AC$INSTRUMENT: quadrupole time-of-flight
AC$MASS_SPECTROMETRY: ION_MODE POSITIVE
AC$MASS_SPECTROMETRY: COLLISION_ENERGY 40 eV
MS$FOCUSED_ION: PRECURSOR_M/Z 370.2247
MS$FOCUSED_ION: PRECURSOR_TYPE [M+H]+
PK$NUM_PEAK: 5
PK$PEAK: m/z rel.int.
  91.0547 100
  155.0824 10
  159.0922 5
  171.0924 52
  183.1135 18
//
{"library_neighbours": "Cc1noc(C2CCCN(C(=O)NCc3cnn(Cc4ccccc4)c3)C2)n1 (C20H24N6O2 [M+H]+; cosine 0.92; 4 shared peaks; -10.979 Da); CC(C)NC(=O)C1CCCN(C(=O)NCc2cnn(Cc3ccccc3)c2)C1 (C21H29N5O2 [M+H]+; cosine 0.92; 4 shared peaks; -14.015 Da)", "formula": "C20H27N5O2", "diagnostic_ions": "91.0547 = benzyl/tropylium", "smiles": "O=C(NCc1cnn(Cc2ccccc2)c1)N1CCC(N2CCOCC2)C1", "name": "N-[(1-benzyl-1H-pyrazol-4-yl)methyl]-3-(morpholin-4-yl)pyrrolidine-1-carboxamide"}
